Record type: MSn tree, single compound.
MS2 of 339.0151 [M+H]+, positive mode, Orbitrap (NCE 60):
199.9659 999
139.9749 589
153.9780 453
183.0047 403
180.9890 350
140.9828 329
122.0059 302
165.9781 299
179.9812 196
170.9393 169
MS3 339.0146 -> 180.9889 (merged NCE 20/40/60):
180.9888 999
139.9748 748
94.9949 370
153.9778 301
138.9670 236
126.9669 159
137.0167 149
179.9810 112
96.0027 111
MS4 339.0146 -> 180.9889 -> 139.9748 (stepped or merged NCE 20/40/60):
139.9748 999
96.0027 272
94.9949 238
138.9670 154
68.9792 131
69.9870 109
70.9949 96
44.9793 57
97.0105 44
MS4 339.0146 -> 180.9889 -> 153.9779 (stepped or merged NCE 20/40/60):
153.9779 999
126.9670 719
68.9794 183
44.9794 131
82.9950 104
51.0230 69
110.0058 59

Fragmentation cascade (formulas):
C11H11N6OS3+ -(C4H6N4OS)-> C7H5N2S2+ -(CHN2)-> C6H4S2+
C11H11N6OS3+ -(C4H6N4OS)-> C7H5N2S2+ -(CHN)-> C6H4NS2+
Question: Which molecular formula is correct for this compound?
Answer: C11H10N6OS3
Question: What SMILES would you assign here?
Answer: Cn1nnnc1SCC(=O)Nc1nc(-c2cccs2)cs1
